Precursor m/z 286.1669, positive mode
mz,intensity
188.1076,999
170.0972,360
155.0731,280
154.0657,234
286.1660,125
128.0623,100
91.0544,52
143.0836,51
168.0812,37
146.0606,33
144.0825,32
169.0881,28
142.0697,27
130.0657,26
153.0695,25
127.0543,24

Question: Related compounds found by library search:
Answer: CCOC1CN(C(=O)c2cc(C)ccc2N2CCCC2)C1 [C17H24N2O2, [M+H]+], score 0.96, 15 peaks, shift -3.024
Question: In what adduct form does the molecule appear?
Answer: [M+H]+
Question: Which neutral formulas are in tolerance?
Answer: C12H20FN5O2 (-1.7 ppm), C15H19N5O (+2.3 ppm), C11H24FNO6 (+3.0 ppm), C12H25F2NO2S (+7.8 ppm); 14 CHNOPSFCl formulas within 10 ppm
Question: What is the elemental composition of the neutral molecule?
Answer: C15H19N5O
Question: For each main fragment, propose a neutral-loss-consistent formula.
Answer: 188.1076 C12H14NO+; 170.0972 C12H12N+; 168.0812 C12H10N+; 155.0731 C11H9N+; 154.0657 C11H8N+; 146.0606 C9H8NO+; 128.0623 C10H8+; 91.0544 C7H7+
Question: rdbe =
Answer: 9
Question: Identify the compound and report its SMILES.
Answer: Cc1ccc(N2CCCC2)c(C(=O)NCc2nnc[nH]2)c1
Question: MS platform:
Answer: Bruker timsTOF Pro 2
Question: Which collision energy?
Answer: stepped 20/40/60 eV
Question: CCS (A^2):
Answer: 169.5
